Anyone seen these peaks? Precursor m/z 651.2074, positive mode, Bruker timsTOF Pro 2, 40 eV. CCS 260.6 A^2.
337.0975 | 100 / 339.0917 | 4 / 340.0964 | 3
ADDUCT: [2M+Na]+
NEUTRAL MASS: 314.1089
FORMULA: C17H18N2O2S
PRECURSOR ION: C34H36N4NaO4S2+
RDBE: 10
